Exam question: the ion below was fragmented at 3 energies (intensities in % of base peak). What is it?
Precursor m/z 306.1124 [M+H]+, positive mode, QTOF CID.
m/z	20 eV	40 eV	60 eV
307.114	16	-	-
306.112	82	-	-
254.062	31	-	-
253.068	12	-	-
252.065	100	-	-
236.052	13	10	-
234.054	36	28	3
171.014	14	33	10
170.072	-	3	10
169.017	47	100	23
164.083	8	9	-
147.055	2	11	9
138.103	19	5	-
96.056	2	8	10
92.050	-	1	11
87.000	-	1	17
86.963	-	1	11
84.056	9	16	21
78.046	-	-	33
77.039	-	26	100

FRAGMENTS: 252.065 C10H11ClN5O+; 234.054 C10H9ClN5+; 169.017 C7H6ClN2O+; 147.055 C8H7N2O+; 138.103 C7H12N3+; 92.050 C6H6N+; 84.056 C3H6N3+
FORMULA: C14H16ClN5O
SMILES: O=C(Nc1ccnn1CC1CC1)c1[nH]nc(C2CC2)c1Cl
NAME: 4-chloro-3-cyclopropyl-N-[1-(cyclopropylmethyl)-1H-pyrazol-5-yl]-1H-pyrazole-5-carboxamide
